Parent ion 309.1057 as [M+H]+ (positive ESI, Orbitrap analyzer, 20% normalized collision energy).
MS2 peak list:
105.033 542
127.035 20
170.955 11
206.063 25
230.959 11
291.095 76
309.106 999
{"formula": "C18H16N2OS", "name": "INH1", "smiles": "Cc1ccc(-c2csc(NC(=O)c3ccccc3)n2)c(C)c1"}
